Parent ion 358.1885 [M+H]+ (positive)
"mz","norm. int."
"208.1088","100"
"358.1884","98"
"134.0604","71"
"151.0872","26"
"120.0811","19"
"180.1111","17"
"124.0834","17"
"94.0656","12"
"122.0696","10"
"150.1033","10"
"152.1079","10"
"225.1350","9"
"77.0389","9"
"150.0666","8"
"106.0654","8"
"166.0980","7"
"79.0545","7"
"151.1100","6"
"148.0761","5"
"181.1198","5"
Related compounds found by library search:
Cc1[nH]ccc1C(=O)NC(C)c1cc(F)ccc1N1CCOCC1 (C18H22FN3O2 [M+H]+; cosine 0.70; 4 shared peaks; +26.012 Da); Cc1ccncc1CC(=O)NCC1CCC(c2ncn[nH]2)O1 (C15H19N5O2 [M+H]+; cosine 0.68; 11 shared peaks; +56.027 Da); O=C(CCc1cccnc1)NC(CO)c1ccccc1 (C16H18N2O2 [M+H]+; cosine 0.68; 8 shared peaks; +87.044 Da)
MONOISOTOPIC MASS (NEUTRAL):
357.1801
Provide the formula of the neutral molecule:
C18H23N5O3
Looking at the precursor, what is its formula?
C18H24N5O3+
Assigned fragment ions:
151.0872 C8H11N2O+; 150.1033 C8H12N3+; 77.0389 C6H5+
The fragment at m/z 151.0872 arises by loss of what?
C10H13N3O2
Annotated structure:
COCCn1nnc2c1CC(c1nc(-c3occc3C(C)C)no1)CC2
MS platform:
Bruker timsTOF Pro 2
Energy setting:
stepped 20/40/60 eV
CCS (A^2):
187.6
